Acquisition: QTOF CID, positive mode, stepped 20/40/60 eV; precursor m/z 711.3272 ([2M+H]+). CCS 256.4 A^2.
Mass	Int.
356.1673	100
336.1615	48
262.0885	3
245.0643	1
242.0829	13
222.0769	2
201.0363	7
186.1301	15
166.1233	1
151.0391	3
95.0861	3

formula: C18H23F2NO4
fragments: 356.1673 C18H24F2NO4+, 262.0885 C11H14F2NO4+, 242.0829 C11H13FNO4+, 201.0363 C9H7F2O3+, 95.0861 C7H11+
smiles: COc1cccc(C(=O)N2CCOC3(CCCCC3)C2)c1OC(F)F
